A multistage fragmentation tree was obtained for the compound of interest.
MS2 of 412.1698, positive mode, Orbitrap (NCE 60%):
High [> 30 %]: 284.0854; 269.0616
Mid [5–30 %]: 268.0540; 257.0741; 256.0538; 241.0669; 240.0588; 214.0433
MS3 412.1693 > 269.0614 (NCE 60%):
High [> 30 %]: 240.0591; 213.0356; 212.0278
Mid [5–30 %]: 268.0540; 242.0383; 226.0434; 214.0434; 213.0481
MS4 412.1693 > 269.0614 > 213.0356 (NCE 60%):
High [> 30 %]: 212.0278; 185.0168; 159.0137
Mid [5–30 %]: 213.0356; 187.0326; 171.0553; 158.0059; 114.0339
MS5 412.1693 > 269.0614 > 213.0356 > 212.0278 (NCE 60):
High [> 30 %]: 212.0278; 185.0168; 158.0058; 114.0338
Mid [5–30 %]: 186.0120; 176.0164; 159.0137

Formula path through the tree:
C22H26N3O3S+ -(C8H15O2)-> C14H11N3OS+ -(C3H4O)-> C11H7N3S+ -(H)-> C11H6N3S+
Which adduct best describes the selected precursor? [M+H]+. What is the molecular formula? C22H25N3O3S. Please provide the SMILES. COc1ccc(-c2csc3ncnc(N4CCOCC5(CCOCC5)C4)c23)cc1.
